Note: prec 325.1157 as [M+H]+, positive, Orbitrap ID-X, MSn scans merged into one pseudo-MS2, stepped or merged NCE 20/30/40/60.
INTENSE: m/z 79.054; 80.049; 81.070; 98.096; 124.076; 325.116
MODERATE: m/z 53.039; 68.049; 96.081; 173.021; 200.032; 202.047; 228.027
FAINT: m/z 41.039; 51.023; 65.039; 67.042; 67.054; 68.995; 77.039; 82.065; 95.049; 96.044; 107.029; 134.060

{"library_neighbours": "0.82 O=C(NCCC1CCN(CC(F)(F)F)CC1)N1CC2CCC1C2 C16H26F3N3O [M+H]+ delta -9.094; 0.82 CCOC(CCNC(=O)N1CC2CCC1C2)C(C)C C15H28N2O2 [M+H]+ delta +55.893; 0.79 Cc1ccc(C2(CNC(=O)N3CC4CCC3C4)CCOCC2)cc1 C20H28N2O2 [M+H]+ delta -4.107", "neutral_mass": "324.1086", "formula": "C16H15F3N2O2", "fragments": "124.076 C7H10NO+; 98.096 C6H12N+; 81.070 C6H9+; 80.049 C5H6N+; 79.054 C6H7+", "rdbe": "9", "groups": "amide; benzene ring; indole; piperidine; pyrrolidine; trifluoromethyl", "smiles": "O=C(c1cc2ccc(OC(F)(F)F)cc2[nH]1)N1CC2CCC1C2"}
